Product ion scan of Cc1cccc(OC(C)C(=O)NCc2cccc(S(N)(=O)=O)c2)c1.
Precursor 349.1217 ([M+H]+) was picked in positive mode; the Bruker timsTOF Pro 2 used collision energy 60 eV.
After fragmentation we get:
Mz: [91.0549, 77.0394, 181.0650, 79.0549, 170.0276, 154.0766, 115.0547, 106.0651, 178.0789, 165.0702, 105.0587, 153.0697, 182.0735, 179.0854, 128.0622, 104.0632, 141.0708, 104.0501, 117.0707, 105.0712]
intensity: [100, 57, 45, 44, 41, 35, 31, 27, 22, 17, 16, 16, 15, 15, 12, 11, 11, 10, 9, 7]
Collision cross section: 188.4
